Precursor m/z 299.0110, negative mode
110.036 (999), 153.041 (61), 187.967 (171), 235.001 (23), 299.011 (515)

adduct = [M-H]-
candidate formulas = C10HF5N6 (0.0 ppm), C11H10Cl2N4O2 (+0.7 ppm), C8H6FN6O4P (+3.5 ppm), C8H7F3N2O7 (-7.5 ppm), C10H11ClF2O6 (-9.8 ppm); 74 CHNOPSFCl formulas within 10 ppm
formula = C11H10Cl2N4O2
precursor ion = C11H9Cl2N4O2-
rdbe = 8
smiles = Nc1nnc(CCNC(=O)c2cc(Cl)ccc2Cl)o1
name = N-[2-(5-amino-1,3,4-oxadiazol-2-yl)ethyl]-2,5-dichlorobenzamide
instrument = Bruker timsTOF Pro 2
collision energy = 20 eV
ccs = 167.2
